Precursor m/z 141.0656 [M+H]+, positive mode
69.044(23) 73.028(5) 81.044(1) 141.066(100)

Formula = C6H8N2O2
Fragments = 73.028 C3H5O2+; 69.044 C3H5N2+
Class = Azoles
Groups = carboxylic acid, imidazole
Smiles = O=C(O)CCn1ccnc1
Instrument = Orbitrap ID-X
Collision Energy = NCE 20
